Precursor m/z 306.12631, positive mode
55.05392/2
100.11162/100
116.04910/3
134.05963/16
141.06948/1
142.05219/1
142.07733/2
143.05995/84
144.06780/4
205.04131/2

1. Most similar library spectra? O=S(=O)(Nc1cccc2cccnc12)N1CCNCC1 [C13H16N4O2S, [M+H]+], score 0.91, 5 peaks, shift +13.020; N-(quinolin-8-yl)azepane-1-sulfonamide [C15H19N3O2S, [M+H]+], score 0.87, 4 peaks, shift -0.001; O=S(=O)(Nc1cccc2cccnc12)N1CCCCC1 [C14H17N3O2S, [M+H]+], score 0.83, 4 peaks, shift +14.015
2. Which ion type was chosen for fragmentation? [M+H]+
3. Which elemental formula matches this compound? C15H19N3O2S
4. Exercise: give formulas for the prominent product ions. 144.06780 C9H8N2+, 143.05995 C9H7N2+, 100.11162 C6H14N+
5. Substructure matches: aniline nitrogen; sulfonamide; benzene ring; pyridine; piperidine
6. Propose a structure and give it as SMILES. CC1CCN(S(=O)(=O)Nc2cccc3cccnc23)CC1
7. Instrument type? Orbitrap ID-X
8. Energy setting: NCE 60
